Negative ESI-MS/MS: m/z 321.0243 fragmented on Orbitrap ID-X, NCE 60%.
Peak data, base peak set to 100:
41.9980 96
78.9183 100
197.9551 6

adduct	[M-H]-
formula	C14H15BrN2O2
fragments	197.9551 C7H5BrNO-; 78.9183 Br-; 41.9980 CNO-
diagnostic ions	78.9183 = bromide; 41.9980 = cyanate
smiles	c1cc(Br)ccc1C(=O)NC1CC(=O)N(C2CC2)C1
name	4-bromo-N-(1-cyclopropyl-5-oxopyrrolidin-3-yl)benzamide
